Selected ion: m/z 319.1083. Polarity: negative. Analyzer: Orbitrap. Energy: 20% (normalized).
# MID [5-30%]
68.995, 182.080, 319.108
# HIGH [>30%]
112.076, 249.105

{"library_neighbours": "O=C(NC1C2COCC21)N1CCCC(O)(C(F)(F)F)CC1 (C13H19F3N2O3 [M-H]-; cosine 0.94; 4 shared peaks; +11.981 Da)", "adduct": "[M-H]-", "neutral_mass": "320.1148", "formula": "C14H16F4N2O2", "fragments": "249.105 C13H14FN2O2-, 182.080 C7H11F3NO-, 112.076 C6H10NO-, 68.995 CF3-", "groups": "alcohol; urea; benzene ring; piperidine; trifluoromethyl; aryl fluoride", "smiles": "O=C(Nc1cccc(F)c1)N1CCC(C(O)C(F)(F)F)CC1"}
